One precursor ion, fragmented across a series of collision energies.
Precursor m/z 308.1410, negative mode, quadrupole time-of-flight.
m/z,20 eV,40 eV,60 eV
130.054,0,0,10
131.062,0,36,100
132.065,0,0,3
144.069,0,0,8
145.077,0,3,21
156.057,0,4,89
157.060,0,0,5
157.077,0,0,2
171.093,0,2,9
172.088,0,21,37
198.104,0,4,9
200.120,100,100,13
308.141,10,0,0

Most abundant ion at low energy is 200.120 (C12H14N3-); at high energy it is 131.062 (C8H7N2-).
ADDUCT: [M-H]-
FRAGMENTS: 200.120 C12H14N3-, 172.088 C10H10N3-, 156.057 C9H6N3-, 145.077 C9H9N2-, 131.062 C8H7N2-
FORMULA: C18H19N3O2
SMILES: Cc1ccc2[nH]c(C3CCCN3C(=O)Cc3ccoc3)nc2c1
